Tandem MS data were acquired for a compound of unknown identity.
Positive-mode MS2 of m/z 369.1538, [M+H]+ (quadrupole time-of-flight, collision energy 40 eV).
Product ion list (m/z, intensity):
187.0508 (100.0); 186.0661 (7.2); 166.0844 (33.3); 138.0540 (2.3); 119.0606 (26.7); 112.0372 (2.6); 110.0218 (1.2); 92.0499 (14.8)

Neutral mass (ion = [M+H]+): 369.1538 - 1.0073 = 368.1465 Da.
Within 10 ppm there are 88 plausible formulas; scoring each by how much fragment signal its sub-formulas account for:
C10H19F3N10S -0.5 ppm, 100%
C12H17FN10O3 -1.1 ppm, 100%
C17H19F3N4O2 +1.4 ppm, 100%
C15H16N10O2 +2.0 ppm, 100%
C17H19F3N4O2 and C15H16N10O2 explain the fragments about equally well. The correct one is C17H19F3N4O2 (+1.4 ppm, RDBE 9).
How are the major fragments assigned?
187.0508 C10H7N2O2+, loss of C7H13F3N2
186.0661 C10H8N3O+, loss of C7H12F3NO
166.0844 C7H11F3N+, loss of C10H9N3O2
119.0606 C7H7N2+, loss of C10H13F3N2O2
92.0499 C6H6N+, loss of C11H14F3N3O2
Candidate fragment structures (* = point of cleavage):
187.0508 *C(=O)c1cnc2ccc(C)cn2c1=O
166.0844 *C1CCCN(CC(F)(F)F)C1
Answer: 7-methyl-4-oxo-N-[1-(2,2,2-trifluoroethyl)piperidin-3-yl]-4H-pyrido[1,2-a]pyrimidine-3-carboxamide; C17H19F3N4O2; C1CCC(NC(=O)c2cnc3ccc(C)cn3c2=O)CN1CC(F)(F)F
